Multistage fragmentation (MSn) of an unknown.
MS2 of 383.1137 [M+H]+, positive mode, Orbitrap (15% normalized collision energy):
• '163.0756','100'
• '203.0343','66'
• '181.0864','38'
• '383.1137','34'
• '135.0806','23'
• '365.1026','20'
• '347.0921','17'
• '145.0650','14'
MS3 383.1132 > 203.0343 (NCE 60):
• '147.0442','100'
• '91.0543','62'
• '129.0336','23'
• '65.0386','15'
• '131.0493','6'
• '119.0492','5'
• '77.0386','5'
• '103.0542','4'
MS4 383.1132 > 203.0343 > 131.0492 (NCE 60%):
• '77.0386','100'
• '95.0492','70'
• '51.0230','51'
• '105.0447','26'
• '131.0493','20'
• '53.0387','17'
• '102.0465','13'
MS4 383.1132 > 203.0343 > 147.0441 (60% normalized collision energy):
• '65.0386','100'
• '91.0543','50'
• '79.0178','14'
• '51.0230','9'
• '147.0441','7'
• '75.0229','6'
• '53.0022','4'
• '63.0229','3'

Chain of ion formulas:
C21H19O7+ -(C10H12O3)-> C11H7O4+ -(C2O3)-> C9H7O+
C21H19O7+ -(C10H12O3)-> C11H7O4+ -(C2O2)-> C9H7O2+
FORMULA	C21H18O7
CLASS	Phenylpropanoids and polyketides > Coumarins and derivatives > Furanocoumarins
SMILES	o1ccc2cc3ccc(=O)oc3c(OCC3OC3(C)CC3C=C(C)C(=O)O3)c12
NAME	2',3'-Epoxyindicolactone
